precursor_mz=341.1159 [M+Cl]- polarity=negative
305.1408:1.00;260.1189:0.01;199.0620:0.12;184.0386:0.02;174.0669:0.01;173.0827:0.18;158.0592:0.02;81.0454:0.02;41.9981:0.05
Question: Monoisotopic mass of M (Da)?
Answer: 306.1481
Question: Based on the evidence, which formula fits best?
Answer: C18H18N4O
Question: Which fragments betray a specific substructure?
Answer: 41.9981 = cyanate
Question: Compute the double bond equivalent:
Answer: 12
Question: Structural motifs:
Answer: amide; benzene ring; pyridine; imidazole
Question: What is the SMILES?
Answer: Cc1ccc(C)c(C(=O)Nc2ccc(-n3ccnc3C)nc2)c1
Question: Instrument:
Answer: Orbitrap ID-X
Question: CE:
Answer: NCE 15/20/60 merged
